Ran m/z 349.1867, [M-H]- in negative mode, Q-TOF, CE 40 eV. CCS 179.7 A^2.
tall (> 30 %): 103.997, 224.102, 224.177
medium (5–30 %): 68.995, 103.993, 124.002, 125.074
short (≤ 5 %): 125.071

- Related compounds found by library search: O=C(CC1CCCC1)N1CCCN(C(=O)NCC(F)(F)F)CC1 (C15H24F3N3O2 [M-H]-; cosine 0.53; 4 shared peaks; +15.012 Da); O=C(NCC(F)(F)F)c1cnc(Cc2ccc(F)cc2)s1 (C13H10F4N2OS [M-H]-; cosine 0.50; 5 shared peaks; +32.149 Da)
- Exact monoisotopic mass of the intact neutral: 350.1930
- Possible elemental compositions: C15H25F3N4O2 (+2.9 ppm), C15H28F2N4OS (-3.5 ppm), C20H30O3S (+6.9 ppm); 38 CHNOPSFCl formulas within 10 ppm
- What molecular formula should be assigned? C15H25F3N4O2
- Assign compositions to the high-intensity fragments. 224.177 C12H22N3O-, 224.102 C8H13F3N3O-, 124.002 C3HF3NO-
- What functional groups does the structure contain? urea, piperidine, trifluoromethyl
- Candidate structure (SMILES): O=C(NC1CCCCC1)NC1CCN(C(=O)NCC(F)(F)F)CC1
- Chemical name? 4-[(cyclohexylcarbamoyl)amino]-N-(2,2,2-trifluoroethyl)piperidine-1-carboxamide
